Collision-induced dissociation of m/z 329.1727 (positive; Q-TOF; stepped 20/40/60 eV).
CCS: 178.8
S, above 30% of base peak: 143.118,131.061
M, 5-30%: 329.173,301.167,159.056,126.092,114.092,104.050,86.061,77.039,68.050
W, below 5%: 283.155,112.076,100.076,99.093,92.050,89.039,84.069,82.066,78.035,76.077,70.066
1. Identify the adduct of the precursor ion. [M+H]+
2. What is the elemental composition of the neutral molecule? C16H20N6O2
3. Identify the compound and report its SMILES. CN1CCOC2CN(C(=O)Cc3ccc(-n4cnnn4)cc3)CC21
